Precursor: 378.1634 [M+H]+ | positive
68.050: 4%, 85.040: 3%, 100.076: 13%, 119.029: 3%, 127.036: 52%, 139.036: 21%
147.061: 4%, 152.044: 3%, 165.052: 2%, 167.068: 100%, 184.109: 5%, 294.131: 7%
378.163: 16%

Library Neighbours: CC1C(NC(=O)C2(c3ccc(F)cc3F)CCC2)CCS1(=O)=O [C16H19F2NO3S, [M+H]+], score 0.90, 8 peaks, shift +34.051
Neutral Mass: 377.1551
Candidate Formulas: C19H21F2N3O3 (+2.7 ppm), C10H27N5O8S (-5.1 ppm), C18H23N3O6 (-6.8 ppm), C11H20F5N7O2 (-9.9 ppm); 94 CHNOPSFCl formulas within 10 ppm
Formula: C19H21F2N3O3
Fragments: 167.068 C10H9F2+, 139.036 C8H5F2+, 127.036 C7H5F2+
Rdbe: 10
Groups: amide, methoxy, benzene ring, pyrrolidine, aryl fluoride
Smiles: COC1CC(c2nnc(C)o2)N(C(=O)C2(c3ccc(F)cc3F)CCC2)C1
Instrument: Bruker timsTOF Pro 2
Collision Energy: 20/40/60 eV combined
Ccs: 182.7
